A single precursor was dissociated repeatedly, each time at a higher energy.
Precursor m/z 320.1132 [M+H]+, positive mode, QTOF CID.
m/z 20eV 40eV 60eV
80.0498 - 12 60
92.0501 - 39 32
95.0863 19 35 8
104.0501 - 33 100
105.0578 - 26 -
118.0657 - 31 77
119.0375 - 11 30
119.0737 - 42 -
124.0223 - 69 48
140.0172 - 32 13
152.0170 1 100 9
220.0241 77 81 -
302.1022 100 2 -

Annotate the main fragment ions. 302.1022 C14H18F2NO2S+; 220.0241 C8H8F2NO2S+; 105.0578 C7H7N+; 95.0863 C7H11+; 80.0498 C5H6N+. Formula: C14H19F2NO3S. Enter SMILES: O=S(=O)(c1ccccc1NCC(O)C1CCCC1)C(F)F.
